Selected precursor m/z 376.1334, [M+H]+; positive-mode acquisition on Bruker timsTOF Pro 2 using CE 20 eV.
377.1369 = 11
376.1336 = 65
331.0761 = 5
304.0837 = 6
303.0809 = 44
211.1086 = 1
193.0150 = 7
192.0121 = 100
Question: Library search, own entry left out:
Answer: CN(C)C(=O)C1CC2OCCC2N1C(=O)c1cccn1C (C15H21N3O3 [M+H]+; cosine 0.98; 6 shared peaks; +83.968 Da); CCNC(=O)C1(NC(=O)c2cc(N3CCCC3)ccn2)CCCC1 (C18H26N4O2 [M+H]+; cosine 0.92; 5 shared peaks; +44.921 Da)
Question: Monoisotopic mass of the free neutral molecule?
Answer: 375.1253
Question: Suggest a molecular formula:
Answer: C18H21N3O4S
Question: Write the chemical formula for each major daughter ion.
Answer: 331.0761 C16H15N2O4S+, 303.0809 C15H15N2O3S+, 192.0121 C9H6NO2S+
Question: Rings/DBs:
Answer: 10
Question: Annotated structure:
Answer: Cc1sc(-c2ccco2)nc1C(=O)N1C(C(=O)N(C)C)CC2OCCC21
